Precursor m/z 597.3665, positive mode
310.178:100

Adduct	[2M+Na]+
Formula	C18H25NO2
Fragments	310.178 C18H25NNaO2+
Rdbe	7
Instrument	Bruker timsTOF Pro 2
Collision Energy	40 eV
Ccs	252.3
